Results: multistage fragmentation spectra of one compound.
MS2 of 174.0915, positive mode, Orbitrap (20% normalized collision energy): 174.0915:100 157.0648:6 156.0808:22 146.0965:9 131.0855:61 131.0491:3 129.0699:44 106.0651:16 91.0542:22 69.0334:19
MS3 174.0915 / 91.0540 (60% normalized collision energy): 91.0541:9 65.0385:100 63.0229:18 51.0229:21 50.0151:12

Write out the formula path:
C11H12NO+, minus C4H5NO gives C7H7+
{"adduct": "[M+H-H2O]+", "formula": "C11H13NO2", "smiles": "O=C(O)C1CCNC1c1ccccc1"}
